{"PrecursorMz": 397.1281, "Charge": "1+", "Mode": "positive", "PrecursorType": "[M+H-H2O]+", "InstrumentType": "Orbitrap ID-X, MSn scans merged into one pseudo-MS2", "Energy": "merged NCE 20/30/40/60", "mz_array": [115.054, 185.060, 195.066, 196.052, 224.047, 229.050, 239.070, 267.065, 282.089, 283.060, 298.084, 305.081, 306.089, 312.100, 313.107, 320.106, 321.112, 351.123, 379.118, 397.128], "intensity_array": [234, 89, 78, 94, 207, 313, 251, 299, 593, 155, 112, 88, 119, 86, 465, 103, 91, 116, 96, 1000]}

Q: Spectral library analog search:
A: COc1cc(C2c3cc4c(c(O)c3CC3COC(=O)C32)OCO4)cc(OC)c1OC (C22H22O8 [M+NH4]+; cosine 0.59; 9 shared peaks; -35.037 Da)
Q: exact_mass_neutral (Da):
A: 414.1315
Q: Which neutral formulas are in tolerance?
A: C22H22O8 (-0.2 ppm), C14H26N2O10S (+1.4 ppm), C11H24ClF4N6O2P (-2.2 ppm), C17H22F4O7 (+3.0 ppm); 100 CHNOPSFCl formulas within 5 ppm
Q: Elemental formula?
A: C22H22O8
Q: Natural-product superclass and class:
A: Shikimates and Phenylpropanoids; Lignans; Arylnaphthalene and aryltetralin lignans
Q: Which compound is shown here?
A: (-)-epipodophyllotoxin
Q: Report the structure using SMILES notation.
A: COc1cc(C2c3cc4c(cc3C(O)C3COC(=O)C23)OCO4)cc(OC)c1OC
Q: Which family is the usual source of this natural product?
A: Berberidaceae
